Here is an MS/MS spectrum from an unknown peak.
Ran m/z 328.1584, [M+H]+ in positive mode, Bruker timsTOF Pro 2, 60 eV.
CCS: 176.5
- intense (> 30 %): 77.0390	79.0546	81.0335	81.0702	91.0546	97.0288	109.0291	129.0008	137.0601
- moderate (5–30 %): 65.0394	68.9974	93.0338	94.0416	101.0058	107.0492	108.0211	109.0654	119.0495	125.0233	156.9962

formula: C16H25NO4S
name: N-cyclohexyl-2,5-diethoxybenzene-1-sulfonamide
smiles: CCOc1ccc(OCC)c(S(=O)(=O)NC2CCCCC2)c1
